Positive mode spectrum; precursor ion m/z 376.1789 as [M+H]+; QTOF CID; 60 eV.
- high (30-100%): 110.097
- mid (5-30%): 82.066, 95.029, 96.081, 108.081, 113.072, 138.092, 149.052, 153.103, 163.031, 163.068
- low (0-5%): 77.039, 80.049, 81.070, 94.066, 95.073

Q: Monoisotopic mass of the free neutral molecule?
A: 375.1707
Q: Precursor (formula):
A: C18H23FN5O3+
Q: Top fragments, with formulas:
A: 163.068 C9H8FN2+, 110.097 C7H12N+, 82.066 C5H8N+
Q: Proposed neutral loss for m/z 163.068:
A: C9H15N3O3
Q: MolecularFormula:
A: C18H22FN5O3
Q: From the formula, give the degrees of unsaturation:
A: 10
Q: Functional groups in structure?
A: amide; tertiary amine; urea; benzene ring; piperidine; aryl fluoride
Q: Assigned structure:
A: CNC(=O)NC(=O)C(C)N1CCCC(c2nc(-c3cccc(F)c3)no2)C1
